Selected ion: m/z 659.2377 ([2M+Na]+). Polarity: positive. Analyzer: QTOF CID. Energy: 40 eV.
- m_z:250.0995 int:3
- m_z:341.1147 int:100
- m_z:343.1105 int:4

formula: C16H19ClN4O
smiles: c1c(C)c(Cl)cc(C)c1C(=O)N1CCCC1Cn1ccnn1
